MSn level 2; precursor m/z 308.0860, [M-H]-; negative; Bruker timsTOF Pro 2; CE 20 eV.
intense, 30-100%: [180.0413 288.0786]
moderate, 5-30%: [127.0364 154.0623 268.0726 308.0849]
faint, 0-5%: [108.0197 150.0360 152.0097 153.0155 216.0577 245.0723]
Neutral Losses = FH (hydrogen fluoride) to 288.0786
Formula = C14H13F2N3O3
Smiles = CCOC(=O)c1cc(NC(=O)Cc2cccc(F)c2F)[nH]n1
